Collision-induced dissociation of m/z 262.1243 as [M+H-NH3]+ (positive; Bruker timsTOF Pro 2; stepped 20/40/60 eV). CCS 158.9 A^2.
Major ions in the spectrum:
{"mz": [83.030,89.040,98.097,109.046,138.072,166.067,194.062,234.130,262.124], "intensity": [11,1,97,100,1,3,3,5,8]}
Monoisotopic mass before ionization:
278.1431
PRECURSOR_FORMULA:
C15H17FNO2+
MS2 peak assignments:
234.130 C14H17FNO+, 166.067 C9H9FNO+, 109.046 C7H6F+, 98.097 C6H12N+
Formula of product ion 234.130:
C14H17FNO+
Which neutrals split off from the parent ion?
CO (carbon monoxide) to 234.130
Which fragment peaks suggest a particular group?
109.046 = fluorobenzyl
Best-fit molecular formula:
C15H19FN2O2
Sum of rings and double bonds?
7
Substructures:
amide, benzene ring, aryl fluoride
Deduced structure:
NC(=O)CN(C(=O)Cc1ccc(F)cc1)C1CCCC1
